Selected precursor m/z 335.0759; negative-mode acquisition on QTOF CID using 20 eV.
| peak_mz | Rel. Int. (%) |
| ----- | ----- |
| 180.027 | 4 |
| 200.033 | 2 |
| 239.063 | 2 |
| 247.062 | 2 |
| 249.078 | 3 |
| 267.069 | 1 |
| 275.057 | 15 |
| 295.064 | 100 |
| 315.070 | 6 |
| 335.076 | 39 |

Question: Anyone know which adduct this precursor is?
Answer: [M-H]-
Question: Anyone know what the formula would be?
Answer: C15H11F3N4O2
Question: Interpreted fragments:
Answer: 315.070 C15H9F2N4O2-; 295.064 C15H8FN4O2-; 275.057 C15H7N4O2-; 180.027 C9H4F2NO-
Question: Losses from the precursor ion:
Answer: FH (hydrogen fluoride) to 315.070
Question: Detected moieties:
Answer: amide, benzene ring, pyridine, trifluoromethyl
Question: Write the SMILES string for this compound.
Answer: O=C(NC(c1ccccc1)C(F)(F)F)c1ccc2n[nH]c(=O)n2c1
